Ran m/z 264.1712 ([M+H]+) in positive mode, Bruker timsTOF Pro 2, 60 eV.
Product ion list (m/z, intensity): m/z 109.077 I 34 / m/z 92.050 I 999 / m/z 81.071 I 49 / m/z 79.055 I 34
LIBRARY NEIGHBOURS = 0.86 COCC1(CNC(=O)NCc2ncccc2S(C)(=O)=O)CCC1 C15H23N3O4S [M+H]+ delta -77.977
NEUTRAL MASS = 263.1634
CANDIDATE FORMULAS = C7H21N9S (-0.5 ppm), C14H21N3O2 (+2.1 ppm), C11H22FN3O3 (-2.3 ppm), C13H26ClNO2 (-4.9 ppm), C9H22ClN7 (+5.3 ppm); 7 CHNOPSFCl formulas within 10 ppm
FORMULA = C14H21N3O2
SMILES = C(NC(=O)NC1CCCCC1OC)c1ccccn1
